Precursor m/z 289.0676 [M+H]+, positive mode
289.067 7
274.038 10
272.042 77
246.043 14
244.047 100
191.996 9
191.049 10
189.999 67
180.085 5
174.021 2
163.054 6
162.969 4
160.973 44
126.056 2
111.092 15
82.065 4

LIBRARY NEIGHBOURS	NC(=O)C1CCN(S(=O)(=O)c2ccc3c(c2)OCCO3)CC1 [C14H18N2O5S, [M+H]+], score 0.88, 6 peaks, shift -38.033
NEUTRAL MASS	288.0602
FORMULA	C11H16N2O3S2
NEUTRAL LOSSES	H3N (ammonia) to 272.042, CH3NO (formamide (or NH3 + CO)) to 244.047
NAME	1-[(5-methylthiophen-2-yl)sulfonyl]piperidine-4-carboxamide
SMILES	Cc1ccc(S(=O)(=O)N2CCC(C(N)=O)CC2)s1
INSTRUMENT	Bruker timsTOF Pro 2
COLLISION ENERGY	20 eV
CCS	157.7
